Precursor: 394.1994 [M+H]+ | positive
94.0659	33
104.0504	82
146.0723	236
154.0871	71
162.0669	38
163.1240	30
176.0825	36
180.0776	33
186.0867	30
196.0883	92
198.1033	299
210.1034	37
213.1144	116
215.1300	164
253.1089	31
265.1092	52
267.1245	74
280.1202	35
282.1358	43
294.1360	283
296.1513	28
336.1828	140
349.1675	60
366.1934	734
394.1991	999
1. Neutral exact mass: 393.1913
2. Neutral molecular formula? C20H23N7O2
3. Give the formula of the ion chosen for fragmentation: C20H24N7O2+
4. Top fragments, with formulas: 215.1300 C12H15N4+, 213.1144 C12H13N4+, 198.1033 C12H12N3+, 196.0883 C12H10N3+, 146.0723 C8H8N3+
5. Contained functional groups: amide, benzene ring, pyrrolidine
6. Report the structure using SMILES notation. CC1(Cn2cc(C(=O)N3CCCC3c3nc(-c4ccccc4)n[nH]3)nn2)COC1
7. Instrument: Bruker timsTOF Pro 2
8. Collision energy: 20/40/60 eV combined
9. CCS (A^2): 200.3
